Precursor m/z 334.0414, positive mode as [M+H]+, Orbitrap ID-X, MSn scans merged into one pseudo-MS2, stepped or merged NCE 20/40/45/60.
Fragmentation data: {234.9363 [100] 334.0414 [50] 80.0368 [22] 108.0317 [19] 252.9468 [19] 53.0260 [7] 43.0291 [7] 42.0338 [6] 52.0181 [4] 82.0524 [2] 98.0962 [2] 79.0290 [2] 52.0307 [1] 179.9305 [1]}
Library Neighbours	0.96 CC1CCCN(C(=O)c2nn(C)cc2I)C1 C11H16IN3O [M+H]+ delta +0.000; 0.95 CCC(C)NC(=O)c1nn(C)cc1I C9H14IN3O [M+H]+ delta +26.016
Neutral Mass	333.0338
Formula	C11H16IN3O
Fragments	234.9363 C5H4IN2O+; 108.0317 C5H4N2O+; 80.0368 C4H4N2+; 53.0260 C3H3N+; 52.0181 C3H2N+; 42.0338 C2H4N+
Smiles	Cn1cc(I)c(C(=O)N2CCCCCC2)n1
